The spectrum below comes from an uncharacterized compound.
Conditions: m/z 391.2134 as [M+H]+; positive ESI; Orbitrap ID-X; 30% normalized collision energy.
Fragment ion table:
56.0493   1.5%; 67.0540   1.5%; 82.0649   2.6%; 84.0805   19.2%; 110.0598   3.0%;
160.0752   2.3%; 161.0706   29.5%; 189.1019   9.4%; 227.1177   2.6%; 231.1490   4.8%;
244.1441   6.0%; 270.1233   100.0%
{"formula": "C23H26N4O2", "smiles": "Cc1cc(C)cc(NC(=O)N2CCC(n3cnc4ccc(C)cc4c3=O)CC2)c1", "name": "N-(3,5-DIMETHYLPHENYL)-4-(6-METHYL-4-OXO-3,4-DIHYDROQUINAZOLIN-3-YL)PIPERIDINE-1-CARBOXAMIDE"}
